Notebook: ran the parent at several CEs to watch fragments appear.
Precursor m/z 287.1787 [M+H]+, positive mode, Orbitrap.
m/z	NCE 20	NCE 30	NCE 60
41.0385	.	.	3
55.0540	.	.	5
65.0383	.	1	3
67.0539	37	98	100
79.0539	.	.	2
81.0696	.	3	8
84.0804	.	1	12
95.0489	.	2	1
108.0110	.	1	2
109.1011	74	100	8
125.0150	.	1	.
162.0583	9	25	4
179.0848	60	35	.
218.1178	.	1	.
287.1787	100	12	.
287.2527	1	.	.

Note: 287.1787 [C14H27N2O2S+] is the top peak at low CE, replaced by 67.0539 [C5H7+] once the energy is high.
Question: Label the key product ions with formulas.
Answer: 179.0848 C6H15N2O2S+, 162.0583 C6H12NO2S+, 109.1011 C8H13+, 84.0804 C5H10N+, 67.0539 C5H7+
Question: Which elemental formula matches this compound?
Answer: C14H26N2O2S
Question: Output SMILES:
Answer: CS(=O)(=O)N1CCCC(NC2CCC23CCCC3)C1
